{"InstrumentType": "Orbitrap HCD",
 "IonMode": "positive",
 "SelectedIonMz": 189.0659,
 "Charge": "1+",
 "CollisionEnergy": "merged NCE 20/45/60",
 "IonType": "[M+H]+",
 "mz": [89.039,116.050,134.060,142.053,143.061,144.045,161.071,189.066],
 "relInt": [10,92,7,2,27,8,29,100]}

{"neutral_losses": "CO (carbon monoxide) to 161.071, CH2O2 (formic acid (or H2O + CO)) to 143.061", "formula": "C10H8N2O2", "smiles": "Nc1c(C(=O)O)ncc2ccccc12"}
